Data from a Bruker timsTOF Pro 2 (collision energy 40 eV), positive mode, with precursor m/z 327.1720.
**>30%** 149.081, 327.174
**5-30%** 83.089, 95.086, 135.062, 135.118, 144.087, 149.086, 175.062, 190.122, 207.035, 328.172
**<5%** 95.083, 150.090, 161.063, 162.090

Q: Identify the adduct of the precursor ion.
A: [M+Na]+
Q: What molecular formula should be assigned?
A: C14H28N2O3S
Q: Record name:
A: N-cyclopentyl-N-(3-methylbutyl)-2-(N-methylmethanesulfonamido)acetamide
Q: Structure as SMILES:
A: CC(C)CCN(C(=O)CN(C)S(C)(=O)=O)C1CCCC1
